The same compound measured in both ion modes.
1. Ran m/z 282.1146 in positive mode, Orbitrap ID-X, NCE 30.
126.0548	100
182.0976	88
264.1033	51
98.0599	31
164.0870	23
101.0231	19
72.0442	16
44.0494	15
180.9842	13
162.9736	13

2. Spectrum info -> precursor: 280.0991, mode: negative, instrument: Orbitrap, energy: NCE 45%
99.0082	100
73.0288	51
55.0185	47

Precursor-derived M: 281.1073 from 282.1146 as [M+H]+, 281.1064 from 280.0991 as [M-H]-.
Neutral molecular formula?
C14H16FNO4
Main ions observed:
from the [M+H]+ precursor, 264.1033 C14H15FNO3+, 182.0976 C10H13FNO+, 164.0870 C10H11FN+, 126.0548 C6H8NO2+, 98.0599 C5H8NO+
Give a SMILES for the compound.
c1cc(C2CN(C(=O)CCC(=O)O)CCO2)ccc1F
